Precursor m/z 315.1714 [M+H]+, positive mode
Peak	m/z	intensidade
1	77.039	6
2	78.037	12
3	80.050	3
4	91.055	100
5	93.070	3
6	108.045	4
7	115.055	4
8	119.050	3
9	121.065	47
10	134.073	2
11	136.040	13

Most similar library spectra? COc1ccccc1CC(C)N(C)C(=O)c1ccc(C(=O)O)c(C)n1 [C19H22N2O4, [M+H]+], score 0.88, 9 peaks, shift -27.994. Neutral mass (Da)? 314.1630. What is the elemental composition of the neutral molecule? C18H22N2O3. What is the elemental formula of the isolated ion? C18H23N2O3+. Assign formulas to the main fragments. 136.040 C7H6NO2+, 121.065 C8H9O+, 91.055 C7H7+. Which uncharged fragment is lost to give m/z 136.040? C11H17NO. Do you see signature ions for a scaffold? 91.055 = benzyl/tropylium, 77.039 = phenyl. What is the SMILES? COc1ccccc1CC(C)N(C)C(=O)c1cccnc1OC. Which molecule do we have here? 2-methoxy-N-[1-(2-methoxyphenyl)propan-2-yl]-N-methylpyridine-3-carboxamide. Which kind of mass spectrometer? Bruker timsTOF Pro 2. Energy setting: 60 eV. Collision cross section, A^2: 165.9.
